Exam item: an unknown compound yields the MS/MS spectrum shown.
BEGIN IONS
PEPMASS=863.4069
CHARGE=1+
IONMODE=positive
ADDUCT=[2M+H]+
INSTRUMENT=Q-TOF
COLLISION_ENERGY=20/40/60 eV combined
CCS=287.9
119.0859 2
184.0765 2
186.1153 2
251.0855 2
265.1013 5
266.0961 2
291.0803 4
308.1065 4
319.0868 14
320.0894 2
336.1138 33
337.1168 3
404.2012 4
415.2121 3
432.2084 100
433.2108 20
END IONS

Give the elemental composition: C21H29N5O3S
SMILES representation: Cc1c(C(=O)NC2CCCCCC2)nnn1-c1cccc2c1CCN(S(C)(=O)=O)C2
